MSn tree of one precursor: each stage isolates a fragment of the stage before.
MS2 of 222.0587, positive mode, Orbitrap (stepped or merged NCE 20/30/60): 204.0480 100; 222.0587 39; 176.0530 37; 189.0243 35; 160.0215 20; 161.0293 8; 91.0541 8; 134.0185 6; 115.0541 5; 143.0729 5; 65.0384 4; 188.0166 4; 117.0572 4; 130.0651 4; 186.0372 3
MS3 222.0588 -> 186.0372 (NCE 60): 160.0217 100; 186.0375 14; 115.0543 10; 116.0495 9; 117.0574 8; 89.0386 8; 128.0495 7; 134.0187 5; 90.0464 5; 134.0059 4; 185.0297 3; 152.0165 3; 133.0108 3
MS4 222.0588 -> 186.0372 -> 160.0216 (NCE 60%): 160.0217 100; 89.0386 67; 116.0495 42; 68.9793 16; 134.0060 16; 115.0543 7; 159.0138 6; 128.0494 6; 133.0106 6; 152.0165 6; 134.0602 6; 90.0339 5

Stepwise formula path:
C11H12NO2S+ -(H4O2)-> C11H8NS+ -(C2H2)-> C9H6NS+
adduct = [M+H]+
formula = C11H11NO2S
smiles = Cc1ccc(C)n1-c1ccsc1C(=O)O
